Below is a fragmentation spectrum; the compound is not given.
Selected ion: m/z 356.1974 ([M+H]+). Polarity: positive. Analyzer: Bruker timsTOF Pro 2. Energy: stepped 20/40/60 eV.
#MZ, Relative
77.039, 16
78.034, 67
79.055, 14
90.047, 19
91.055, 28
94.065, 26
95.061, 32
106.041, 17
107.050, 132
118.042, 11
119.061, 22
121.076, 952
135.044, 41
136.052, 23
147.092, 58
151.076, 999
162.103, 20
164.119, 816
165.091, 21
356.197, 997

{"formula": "C20H25N3O3", "smiles": "COc1ccc(CCC(=O)N2CCN(c3ccccn3)CC2)cc1OC"}
